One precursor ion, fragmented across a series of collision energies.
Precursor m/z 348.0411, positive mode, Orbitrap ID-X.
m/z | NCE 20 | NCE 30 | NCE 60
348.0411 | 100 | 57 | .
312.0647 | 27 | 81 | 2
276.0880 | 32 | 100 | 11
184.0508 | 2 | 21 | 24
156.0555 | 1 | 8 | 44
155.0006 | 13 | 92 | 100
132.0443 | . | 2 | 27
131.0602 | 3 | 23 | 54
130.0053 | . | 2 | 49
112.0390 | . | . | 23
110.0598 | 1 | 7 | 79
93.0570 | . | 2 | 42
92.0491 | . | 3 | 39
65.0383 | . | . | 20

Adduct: [M+H]+
Fragments: 312.0647 C15H11ClN5O+; 276.0880 C15H10N5O+; 184.0508 C10H6N3O+; 93.0570 C6H7N+; 92.0491 C6H6N+
Formula: C15H11Cl2N5O
Smiles: O=c1c(Cl)c(NCc2ccccn2)cnn1-c1cccc(Cl)n1
Name: 4-chloro-2-(6-chloro-2-pyridinyl)-5-[(2-pyridinylmethyl)amino]-3(2H)-pyridazinone
